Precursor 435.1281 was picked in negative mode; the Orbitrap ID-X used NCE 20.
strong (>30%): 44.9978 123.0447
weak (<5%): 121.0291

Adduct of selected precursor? [M+HCOO]-. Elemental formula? C20H22O8. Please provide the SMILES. O=C(OCC1OC(Oc2ccccc2CO)C(O)C(O)C1O)c1ccccc1. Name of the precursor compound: Populin. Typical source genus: Populus.
